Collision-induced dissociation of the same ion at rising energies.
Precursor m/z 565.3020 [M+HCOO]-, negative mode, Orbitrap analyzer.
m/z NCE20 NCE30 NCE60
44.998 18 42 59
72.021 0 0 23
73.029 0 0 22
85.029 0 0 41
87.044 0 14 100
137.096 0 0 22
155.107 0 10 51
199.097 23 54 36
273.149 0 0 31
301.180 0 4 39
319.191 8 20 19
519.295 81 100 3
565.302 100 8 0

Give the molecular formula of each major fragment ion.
519.295 C29H43O8-; 319.191 C19H27O4-; 301.180 C19H25O3-; 273.149 C17H21O3-; 199.097 C10H15O4-; 155.107 C9H15O2-; 137.096 C9H13O-; 87.044 C4H7O2-
What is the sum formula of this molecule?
C29H44O8
Which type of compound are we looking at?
Lipids and lipid-like molecules > Prenol lipids > Triterpenoids
Putative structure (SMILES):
CC1OC(=O)C(C)C1CC(O)C(C)(O)C1CCC2(O)C3=CC(=O)C4CC(O)C(O)CC4(C)C3CCC12C
Q: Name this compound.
Cyasterone
